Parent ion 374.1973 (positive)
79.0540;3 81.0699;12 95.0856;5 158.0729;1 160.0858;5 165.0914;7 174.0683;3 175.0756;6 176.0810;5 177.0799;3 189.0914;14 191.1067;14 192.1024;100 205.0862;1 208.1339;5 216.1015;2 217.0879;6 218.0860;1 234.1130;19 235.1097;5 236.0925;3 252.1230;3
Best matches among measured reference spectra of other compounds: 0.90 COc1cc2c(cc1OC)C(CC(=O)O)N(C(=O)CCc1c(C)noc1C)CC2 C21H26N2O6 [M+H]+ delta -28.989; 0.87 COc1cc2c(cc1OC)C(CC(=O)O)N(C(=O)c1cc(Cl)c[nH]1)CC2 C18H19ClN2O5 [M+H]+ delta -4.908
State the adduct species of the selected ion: [M+H]+
So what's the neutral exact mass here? 373.1889
What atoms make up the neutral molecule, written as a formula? C21H27NO5
Q: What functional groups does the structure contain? carboxylic acid, amide, methoxy, benzene ring
Output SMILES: COc1cc2c(cc1OC)C(CC(=O)O)N(C(=O)CC1C=CCCC1)CC2
MS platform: Bruker timsTOF Pro 2
Energy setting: 40 eV
CCS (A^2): 193.5
